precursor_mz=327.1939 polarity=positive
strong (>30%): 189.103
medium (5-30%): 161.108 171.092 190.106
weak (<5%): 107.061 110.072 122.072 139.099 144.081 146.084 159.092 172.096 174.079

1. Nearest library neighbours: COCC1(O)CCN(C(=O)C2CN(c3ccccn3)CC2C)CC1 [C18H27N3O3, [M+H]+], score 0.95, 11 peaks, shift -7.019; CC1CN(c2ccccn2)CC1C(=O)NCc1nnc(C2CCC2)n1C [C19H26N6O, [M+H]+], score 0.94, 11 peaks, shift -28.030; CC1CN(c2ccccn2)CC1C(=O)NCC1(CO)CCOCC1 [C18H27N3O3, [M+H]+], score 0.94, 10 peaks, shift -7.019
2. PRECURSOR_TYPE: [M+H]+
3. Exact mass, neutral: 326.1855
4. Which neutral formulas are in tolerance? C17H22N6O (+3.4 ppm), C13H27FN2O6 (+4.0 ppm), C19H28F2S (-4.2 ppm), C16H26N2O5 (+7.5 ppm); 31 CHNOPSFCl formulas within 10 ppm
5. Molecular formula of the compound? C17H22N6O
6. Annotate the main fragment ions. 189.103 C11H13N2O+, 171.092 C11H11N2+, 161.108 C10H13N2+
7. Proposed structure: CC1CN(c2ccccn2)CC1C(=O)NCc1nncn1C1CC1
8. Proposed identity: (3S,4S)-N-[(4-cyclopropyl-4H-1,2,4-triazol-3-yl)methyl]-4-methyl-1-(pyridin-2-yl)pyrrolidine-3-carboxamide
9. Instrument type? Bruker timsTOF Pro 2
10. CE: 40 eV
11. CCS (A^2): 172.3
